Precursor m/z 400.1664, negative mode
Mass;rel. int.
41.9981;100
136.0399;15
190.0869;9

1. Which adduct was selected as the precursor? [M-H]-
2. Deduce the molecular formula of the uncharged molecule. C24H23N3O3
3. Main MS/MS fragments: 190.0869 C11H12NO2-, 136.0399 C7H6NO2-, 41.9981 CNO-
4. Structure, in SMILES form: O=C(Nc1ccc(CNC(=O)c2ccccc2OCC2CC2)cc1)c1ccncc1
5. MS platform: Orbitrap ID-X
6. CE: 45% (normalized)
